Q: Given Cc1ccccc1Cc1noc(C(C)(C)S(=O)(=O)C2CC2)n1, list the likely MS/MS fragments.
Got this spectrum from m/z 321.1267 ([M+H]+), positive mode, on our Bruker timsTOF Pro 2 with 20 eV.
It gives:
strong (>30%): 216.126 215.119 187.124 146.085 105.071
medium (5-30%): 321.128 148.077
weak (<5%): 107.017
CCS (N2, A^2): 168.9
